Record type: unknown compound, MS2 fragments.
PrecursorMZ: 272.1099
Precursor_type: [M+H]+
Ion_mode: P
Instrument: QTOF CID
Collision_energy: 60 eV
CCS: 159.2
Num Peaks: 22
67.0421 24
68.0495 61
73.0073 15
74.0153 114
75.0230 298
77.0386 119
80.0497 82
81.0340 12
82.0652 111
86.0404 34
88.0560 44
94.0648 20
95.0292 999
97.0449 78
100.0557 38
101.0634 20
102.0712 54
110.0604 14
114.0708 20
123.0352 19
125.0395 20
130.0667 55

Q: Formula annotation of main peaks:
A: 97.0449 C6H6F+, 95.0292 C6H4F+, 82.0652 C5H8N+, 80.0497 C5H6N+, 77.0386 C6H5+, 75.0230 C6H3+, 74.0153 C6H2+, 68.0495 C4H6N+
Q: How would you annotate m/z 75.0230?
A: C6H3+
Q: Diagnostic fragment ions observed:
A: 77.0386 = phenyl
Q: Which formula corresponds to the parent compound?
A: C13H15F2NO3
Q: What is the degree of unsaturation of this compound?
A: 6
Q: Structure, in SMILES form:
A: O=C(COc1cccc(F)c1)N1CC(F)CC1CO
Q: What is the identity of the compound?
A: 1-[(2S,4S)-4-fluoro-2-(hydroxymethyl)pyrrolidin-1-yl]-2-(3-fluorophenoxy)ethan-1-one
